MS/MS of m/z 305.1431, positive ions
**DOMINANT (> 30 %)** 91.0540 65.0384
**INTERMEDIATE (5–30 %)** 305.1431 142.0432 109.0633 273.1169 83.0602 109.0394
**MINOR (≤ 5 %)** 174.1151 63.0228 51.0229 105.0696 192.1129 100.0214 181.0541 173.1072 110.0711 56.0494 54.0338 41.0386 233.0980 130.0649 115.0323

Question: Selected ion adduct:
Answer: [M+H]+
Question: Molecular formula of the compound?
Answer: C15H20N4OS
Question: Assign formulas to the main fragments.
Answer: 142.0432 C5H8N3S+, 91.0540 C7H7+, 65.0384 C5H5+
Question: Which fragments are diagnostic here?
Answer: 91.0540 = benzyl/tropylium
Question: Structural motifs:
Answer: methoxy; tertiary amine; benzene ring; piperazine
Question: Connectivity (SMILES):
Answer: c1ccc(CN2CCN(c3nc(COC)ns3)CC2)cc1
Question: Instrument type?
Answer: Orbitrap ID-X, MSn scans merged into one pseudo-MS2
Question: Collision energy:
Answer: stepped or merged NCE 20/30/40/60
